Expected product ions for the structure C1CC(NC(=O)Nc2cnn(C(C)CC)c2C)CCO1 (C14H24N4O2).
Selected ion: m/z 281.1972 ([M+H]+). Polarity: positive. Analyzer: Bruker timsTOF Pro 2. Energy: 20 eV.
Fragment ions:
strong (>30%): 180.1136 225.1350 281.1972
medium (5-30%): 102.0918 124.0510
weak (<5%): 85.0655 141.0774
CCS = 176.8
